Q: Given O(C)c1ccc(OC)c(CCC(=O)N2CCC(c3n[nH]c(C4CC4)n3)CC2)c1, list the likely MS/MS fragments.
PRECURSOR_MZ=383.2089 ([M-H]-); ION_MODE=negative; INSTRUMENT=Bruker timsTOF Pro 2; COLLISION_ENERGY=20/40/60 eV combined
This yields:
121.030 ... 45 / 134.072 ... 62 / 147.081 ... 36 / 189.115 ... 82 / 191.130 ... 1000 / 368.186 ... 94 / 383.210 ... 646
CCS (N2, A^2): 193.0
